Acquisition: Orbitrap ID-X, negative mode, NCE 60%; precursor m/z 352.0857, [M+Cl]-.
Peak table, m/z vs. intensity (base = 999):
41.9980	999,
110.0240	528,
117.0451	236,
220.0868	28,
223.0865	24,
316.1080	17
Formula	C19H15N3O2
Smiles	O=C(NC(c1ccccc1)c1nc2ccccc2[nH]1)c1ccco1
